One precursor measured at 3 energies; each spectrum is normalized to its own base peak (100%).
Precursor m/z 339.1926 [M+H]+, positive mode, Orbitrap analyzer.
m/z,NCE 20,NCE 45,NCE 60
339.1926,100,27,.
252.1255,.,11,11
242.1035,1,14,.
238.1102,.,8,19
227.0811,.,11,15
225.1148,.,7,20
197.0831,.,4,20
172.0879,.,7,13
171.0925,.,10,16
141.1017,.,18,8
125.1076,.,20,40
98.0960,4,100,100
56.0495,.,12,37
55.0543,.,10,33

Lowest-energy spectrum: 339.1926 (C18H23N6O+) on top. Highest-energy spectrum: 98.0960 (C6H12N+) on top.
fragments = 242.1035 C12H12N5O+; 227.0811 C11H9N5O+; 98.0960 C6H12N+; 56.0495 C3H6N+; 55.0543 C4H7+
formula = C18H22N6O
smiles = Cc1cccc(Nc2nc3nonc3nc2N2CCC(C)CC2)c1C
